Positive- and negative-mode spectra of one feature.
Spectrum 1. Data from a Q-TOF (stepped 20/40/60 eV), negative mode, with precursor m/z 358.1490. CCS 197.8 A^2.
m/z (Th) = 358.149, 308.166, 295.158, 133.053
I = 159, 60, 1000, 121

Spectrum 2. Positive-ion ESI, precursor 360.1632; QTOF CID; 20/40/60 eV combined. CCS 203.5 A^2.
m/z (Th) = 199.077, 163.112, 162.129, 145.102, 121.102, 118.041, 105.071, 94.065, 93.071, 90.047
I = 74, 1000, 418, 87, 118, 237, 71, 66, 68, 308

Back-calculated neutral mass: 359.1563 from 358.1490 as [M-H]-; 359.1559 from 360.1632 as [M+H]+.
Formula: C20H25NO3S
Fragments: from the [M+H]+ precursor, 163.112 C11H15O+, 162.129 C11H16N+, 121.102 C9H13+, 118.041 C8H6O+, 90.047 C7H6+
Smiles: Cc1cc2c(o1)CC(C)(C)CC2NC(=O)c1cccc(CS(C)=O)c1
